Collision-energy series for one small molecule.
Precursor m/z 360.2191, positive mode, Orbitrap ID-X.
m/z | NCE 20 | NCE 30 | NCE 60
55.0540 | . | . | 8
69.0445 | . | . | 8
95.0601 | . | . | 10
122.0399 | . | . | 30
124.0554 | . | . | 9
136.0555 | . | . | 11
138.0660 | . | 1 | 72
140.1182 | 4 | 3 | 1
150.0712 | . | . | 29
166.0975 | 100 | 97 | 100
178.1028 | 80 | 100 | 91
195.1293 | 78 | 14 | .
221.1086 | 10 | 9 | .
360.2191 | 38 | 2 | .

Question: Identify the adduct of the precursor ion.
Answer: [M+H]+
Question: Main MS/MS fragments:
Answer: 221.1086 C12H14FN2O+, 195.1293 C11H16FN2+, 178.1028 C11H13FN+, 166.0975 C8H12N3O+, 150.0712 C9H9FN+, 138.0660 C6H8N3O+, 136.0555 C8H7FN+, 122.0399 C7H5FN+
Question: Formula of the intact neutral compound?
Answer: C19H26FN5O
Question: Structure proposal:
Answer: CCn1nc(C)c(NC(=O)NC2CCCN(c3ccccc3F)C2)c1C
